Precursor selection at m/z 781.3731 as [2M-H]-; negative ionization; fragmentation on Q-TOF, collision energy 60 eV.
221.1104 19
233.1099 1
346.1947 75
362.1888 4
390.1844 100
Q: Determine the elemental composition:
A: C20H26FN3O4
Q: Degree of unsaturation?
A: 9
Q: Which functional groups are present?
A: carboxylic acid, amide, lactam, tertiary amine, benzene ring, piperidine, aryl fluoride
Q: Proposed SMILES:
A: O=C(O)CN1CCCCC(N2CCC(C(=O)Nc3ccc(F)cc3)CC2)C1=O
